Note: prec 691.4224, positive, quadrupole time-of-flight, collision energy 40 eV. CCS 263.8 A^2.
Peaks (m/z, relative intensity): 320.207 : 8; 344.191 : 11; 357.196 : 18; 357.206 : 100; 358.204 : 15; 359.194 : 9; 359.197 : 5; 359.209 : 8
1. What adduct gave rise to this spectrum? [2M+Na]+
2. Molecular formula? C18H27FN4O
3. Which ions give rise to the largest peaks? 357.206 C18H27FN4NaO+
4. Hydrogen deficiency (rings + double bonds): 7
